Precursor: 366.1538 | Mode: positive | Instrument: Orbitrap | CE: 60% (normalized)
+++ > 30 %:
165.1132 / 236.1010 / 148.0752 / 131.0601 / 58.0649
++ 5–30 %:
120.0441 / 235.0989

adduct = [M+Na]+
candidate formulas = C17H21N5O3 (+0.4 ppm), C12H30ClN5S2 (+4.3 ppm), C15H26N3O4P (-4.4 ppm); 22 CHNOPSFCl formulas within 5 ppm
formula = C17H21N5O3
fragments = 148.0752 C9H10NO+, 131.0601 C8H7N2+, 120.0441 C7H6NO+, 58.0649 C3H8N+
rdbe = 10
smiles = Cc1ncn(CC(=O)NCCn2nc(C3CC3)ccc2=O)c(=O)c1C
